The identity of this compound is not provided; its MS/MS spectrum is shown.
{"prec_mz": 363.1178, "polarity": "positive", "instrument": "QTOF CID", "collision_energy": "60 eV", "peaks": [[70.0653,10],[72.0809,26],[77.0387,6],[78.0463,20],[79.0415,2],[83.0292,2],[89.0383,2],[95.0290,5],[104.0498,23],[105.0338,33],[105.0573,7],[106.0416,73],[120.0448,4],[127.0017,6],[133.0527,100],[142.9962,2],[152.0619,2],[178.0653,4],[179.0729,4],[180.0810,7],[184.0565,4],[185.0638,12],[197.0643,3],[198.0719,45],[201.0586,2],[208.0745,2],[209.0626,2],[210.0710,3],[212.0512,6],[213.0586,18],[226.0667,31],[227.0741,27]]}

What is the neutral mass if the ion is [M+H]+? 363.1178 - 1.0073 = 362.1105 Da.
120 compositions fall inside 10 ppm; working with C18H19FN2O3S (+1.3 ppm; RDBE 10).
Proposed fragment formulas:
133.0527 C8H7NO+, loss of C10H13FNO2S
105.0573 C7H7N+, loss of C11H13FNO3S
105.0338 C7H5O+, loss of C11H15FN2O2S; benzoyl
104.0498 C7H6N+, loss of C11H14FNO3S
78.0463 C6H6+, loss of C12H14FN2O3S
72.0809 C4H10N+, loss of C14H10FNO3S
70.0653 C4H8N+, loss of C14H12FNO3S; pyrrolinium (proline/pyrrolidine immonium)
Suggested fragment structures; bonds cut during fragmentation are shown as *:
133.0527 *Nc1cccc(C)c1C(*)=O
105.0573 *Nc1cccc(C)c1*
104.0498 *Nc1cccc(C)c1*
78.0463 *c1ccccc1*
This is 2-fluoro-N-[3-methyl-2-(pyrrolidine-1-carbonyl)phenyl]benzene-1-sulfonamide (C18H19FN2O3S): Cc1cccc(NS(=O)(=O)c2ccccc2F)c1C(=O)N1CCCC1
Alternative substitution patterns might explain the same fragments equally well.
